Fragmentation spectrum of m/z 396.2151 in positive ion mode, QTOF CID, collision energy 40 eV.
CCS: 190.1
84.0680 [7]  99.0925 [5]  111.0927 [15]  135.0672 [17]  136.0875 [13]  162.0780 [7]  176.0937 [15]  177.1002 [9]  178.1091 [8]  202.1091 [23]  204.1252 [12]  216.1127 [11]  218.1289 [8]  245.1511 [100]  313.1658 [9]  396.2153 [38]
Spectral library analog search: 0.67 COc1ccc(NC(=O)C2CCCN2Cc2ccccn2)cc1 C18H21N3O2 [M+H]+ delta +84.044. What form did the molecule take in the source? [M+H]+. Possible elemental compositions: C25H30FNS (-1.2 ppm), C20H25N7O2 (+2.2 ppm), C18H35FNO3PS (+4.8 ppm), C20H30FN3O2S (+9.0 ppm); 59 CHNOPSFCl formulas within 10 ppm. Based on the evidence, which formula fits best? C20H25N7O2. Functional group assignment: amide; methoxy; tertiary amine; benzene ring; piperazine. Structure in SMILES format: COc1ccccc1NC(=O)C(C)N1CCN(c2ccc3nnc(C)n3n2)CC1. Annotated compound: N-(2-methoxyphenyl)-2-(4-{3-methyl-[1,2,4]triazolo[4,3-b]pyridazin-6-yl}piperazin-1-yl)propanamide.
